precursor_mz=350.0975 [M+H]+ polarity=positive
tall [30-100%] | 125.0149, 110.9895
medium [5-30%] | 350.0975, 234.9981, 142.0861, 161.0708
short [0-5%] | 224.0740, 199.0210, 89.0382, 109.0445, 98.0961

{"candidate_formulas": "C16H13F6NO (+0.3 ppm), C18H20ClNO2S (-0.3 ppm), C10H22Cl2FN5OS (-1.1 ppm), C13H20ClF4NOS (+3.4 ppm), C10H18F3N3O5S (-4.9 ppm); 46 CHNOPSFCl formulas within 5 ppm", "formula": "C18H20ClNO2S", "smiles": "C1CC(COCc2ccc(Cl)cc2)CCN1C(=O)c1ccsc1", "instrument": "Orbitrap ID-X", "collision_energy": "merged NCE 20/30/60"}
